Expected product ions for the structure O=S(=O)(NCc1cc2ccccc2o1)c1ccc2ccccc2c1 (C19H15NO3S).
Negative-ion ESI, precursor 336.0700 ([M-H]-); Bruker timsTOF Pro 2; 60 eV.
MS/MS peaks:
m/z = 117.034; i = 100 | m/z = 127.055; i = 6 | m/z = 142.066; i = 34 | m/z = 143.050; i = 4 | m/z = 206.028; i = 4
